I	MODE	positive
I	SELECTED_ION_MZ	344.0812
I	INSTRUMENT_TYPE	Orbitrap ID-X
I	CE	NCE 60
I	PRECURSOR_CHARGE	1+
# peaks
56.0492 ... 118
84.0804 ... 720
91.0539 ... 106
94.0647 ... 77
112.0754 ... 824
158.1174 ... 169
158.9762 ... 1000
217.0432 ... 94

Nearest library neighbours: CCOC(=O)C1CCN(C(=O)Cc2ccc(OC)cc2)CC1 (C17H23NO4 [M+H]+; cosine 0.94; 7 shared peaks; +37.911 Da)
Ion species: [M+H]+
Which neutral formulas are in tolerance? C13H7F2N9O (-0.7 ppm), C16H19Cl2NO3 (-0.8 ppm), C11H19Cl2F4NO2 (+3.0 ppm), C17H14ClF4N (-3.4 ppm); 47 CHNOPSFCl formulas within 5 ppm
What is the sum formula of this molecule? C16H19Cl2NO3
Deduced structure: CCOC(=O)C1CCN(C(=O)Cc2ccc(Cl)c(Cl)c2)CC1
